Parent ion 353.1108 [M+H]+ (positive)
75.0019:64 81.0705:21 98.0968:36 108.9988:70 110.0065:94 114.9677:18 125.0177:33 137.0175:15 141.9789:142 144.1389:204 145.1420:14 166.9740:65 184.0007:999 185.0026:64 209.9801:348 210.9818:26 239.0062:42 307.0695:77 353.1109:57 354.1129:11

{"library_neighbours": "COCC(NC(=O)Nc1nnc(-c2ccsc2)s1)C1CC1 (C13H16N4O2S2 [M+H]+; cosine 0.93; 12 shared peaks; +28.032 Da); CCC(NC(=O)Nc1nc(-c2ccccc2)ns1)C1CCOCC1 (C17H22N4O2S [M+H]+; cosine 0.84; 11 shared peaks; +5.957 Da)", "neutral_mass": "352.1028", "formula": "C15H20N4O2S2", "groups": "urea; thiophene", "smiles": "CCOC1CC(CCNC(=O)Nc2nnc(-c3ccsc3)s2)C1", "name": "3-[2-(3-ethoxycyclobutyl)ethyl]-1-[5-(thiophen-3-yl)-1,3,4-thiadiazol-2-yl]urea", "instrument": "Bruker timsTOF Pro 2", "collision_energy": "20/40/60 eV combined", "ccs": "193.3"}
